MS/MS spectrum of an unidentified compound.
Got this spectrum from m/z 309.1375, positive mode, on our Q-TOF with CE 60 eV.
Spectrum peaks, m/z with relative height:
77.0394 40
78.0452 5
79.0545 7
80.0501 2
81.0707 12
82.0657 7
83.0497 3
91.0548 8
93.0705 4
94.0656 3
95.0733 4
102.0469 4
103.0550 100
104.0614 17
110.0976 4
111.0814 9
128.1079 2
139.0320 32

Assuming [M+H]+, subtracting the adduct gives 309.1375 - 1.0073 = 308.1302 Da for the neutral.
Of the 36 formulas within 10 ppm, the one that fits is C16H21ClN2O2 (+3.5 ppm, RDBE 7).
Formulas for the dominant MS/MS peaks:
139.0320 C8H8Cl+, loss of C8H14N2O2
111.0814 C7H11O+, loss of C9H11ClN2O
103.0550 C8H7+, loss of C8H15ClN2O2
81.0707 C6H9+, loss of C10H13ClN2O2
77.0394 C6H5+, loss of C10H17ClN2O2; phenyl
Observed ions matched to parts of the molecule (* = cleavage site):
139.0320 *C(C)c1ccc(Cl)cc1
111.0814 *C1CC12CCOCC2
103.0550 *c1ccc(C(*)C)cc1
77.0394 *c1ccc(*)cc1
Formula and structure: C16H21ClN2O2; CC(NC(=O)NC1CC12CCOCC2)c1ccc(Cl)cc1
Note: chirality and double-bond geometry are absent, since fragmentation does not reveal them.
